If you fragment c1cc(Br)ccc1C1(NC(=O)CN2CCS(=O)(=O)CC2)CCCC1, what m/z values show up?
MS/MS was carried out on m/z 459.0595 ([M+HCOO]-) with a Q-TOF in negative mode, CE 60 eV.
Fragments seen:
strong (>30%): 78.9190 [Br-] 139.0867 [C7H11N2O-] 295.0457 [C13H16BrN2O-]
medium (5-30%): 105.0009 [C3H5O2S-] 139.0931 321.0639
weak (<5%): 73.0412 [C2H5N2O-] 78.9901 154.9488 [C6H4Br-] 264.0074 349.0947 [C17H22BrN2O-]
Ion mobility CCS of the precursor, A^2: 197.0
